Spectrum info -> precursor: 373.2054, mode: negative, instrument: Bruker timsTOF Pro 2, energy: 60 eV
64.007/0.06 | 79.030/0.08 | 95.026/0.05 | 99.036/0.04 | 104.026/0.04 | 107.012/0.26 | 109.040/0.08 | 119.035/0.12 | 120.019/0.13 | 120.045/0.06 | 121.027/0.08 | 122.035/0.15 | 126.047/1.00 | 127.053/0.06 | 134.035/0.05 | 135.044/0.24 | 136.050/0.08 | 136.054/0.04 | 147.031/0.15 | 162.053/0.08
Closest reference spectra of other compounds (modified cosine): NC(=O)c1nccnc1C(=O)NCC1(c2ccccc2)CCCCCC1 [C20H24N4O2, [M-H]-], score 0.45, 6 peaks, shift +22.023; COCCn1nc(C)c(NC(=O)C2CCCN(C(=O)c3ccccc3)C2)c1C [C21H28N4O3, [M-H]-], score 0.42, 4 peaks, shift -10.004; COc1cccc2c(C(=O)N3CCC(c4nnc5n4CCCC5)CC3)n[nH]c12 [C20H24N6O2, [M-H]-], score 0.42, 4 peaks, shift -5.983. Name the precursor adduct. [M+HCOO]-. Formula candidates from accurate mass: C16H26F2N4O (-0.8 ppm), C11H24N10O2 (-3.6 ppm), C15H31ClF2N2O (-6.4 ppm), C16H31F3OS (+7.4 ppm); 20 CHNOPSFCl formulas within 10 ppm. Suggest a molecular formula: C16H26F2N4O. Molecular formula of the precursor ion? C17H27F2N4O3-. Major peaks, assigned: 147.031 C6H3N4O-; 134.035 C6H4N3O-; 126.047 C5H5FN3-; 122.035 C5H4N3O-; 120.019 C5H2N3O-; 119.035 C5H3N4-; 109.040 C5H5N2O-; 79.030 C4H3N2-. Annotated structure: CC1CCC(C)(CNC(=O)Nc2cnn(C)c2C(F)F)C1(C)C. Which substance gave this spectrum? 1-[5-(difluoromethyl)-1-methyl-1H-pyrazol-4-yl]-3-{[(1R,3S)-1,2,2,3-tetramethylcyclopentyl]methyl}urea.
